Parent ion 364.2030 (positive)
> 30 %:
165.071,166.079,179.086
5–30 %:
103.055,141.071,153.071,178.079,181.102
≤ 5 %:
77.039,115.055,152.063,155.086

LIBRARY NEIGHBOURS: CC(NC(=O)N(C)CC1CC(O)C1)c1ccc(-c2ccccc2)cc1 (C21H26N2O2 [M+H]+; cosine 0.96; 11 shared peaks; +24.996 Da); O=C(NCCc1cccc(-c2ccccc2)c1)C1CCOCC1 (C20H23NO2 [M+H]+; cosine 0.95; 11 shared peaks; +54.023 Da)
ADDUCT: [M+H]+
NEUTRAL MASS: 363.1947
FORMULA: C22H25N3O2
FRAGMENTS: 181.102 C14H13+, 179.086 C14H11+, 178.079 C14H10+, 166.079 C13H10+, 165.071 C13H9+, 153.071 C12H9+, 152.063 C12H8+, 103.055 C8H7+
DIAGNOSTIC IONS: 77.039 = phenyl
SMILES: CC(C)c1nnc(CCC(=O)NC(C)c2ccc(-c3ccccc3)cc2)o1
NAME: N-(1-{[1,1'-biphenyl]-4-yl}ethyl)-3-[5-(propan-2-yl)-1,3,4-oxadiazol-2-yl]propanamide
INSTRUMENT: Bruker timsTOF Pro 2
COLLISION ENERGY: 60 eV
CCS: 202.6
